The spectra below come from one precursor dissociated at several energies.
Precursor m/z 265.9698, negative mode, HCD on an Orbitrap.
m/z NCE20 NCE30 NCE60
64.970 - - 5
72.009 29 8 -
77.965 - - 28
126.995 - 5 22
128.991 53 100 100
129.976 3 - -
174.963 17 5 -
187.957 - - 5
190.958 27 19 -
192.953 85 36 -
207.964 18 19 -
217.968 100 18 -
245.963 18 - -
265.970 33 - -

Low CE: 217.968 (C7H5ClNO3S-) most intense. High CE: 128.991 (C6H3ClF-) most intense.
Name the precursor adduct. [M-H]-
Formula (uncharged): C8H7ClFNO4S
Propose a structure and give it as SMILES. O=C(O)CNS(=O)(=O)c1cc(Cl)ccc1F
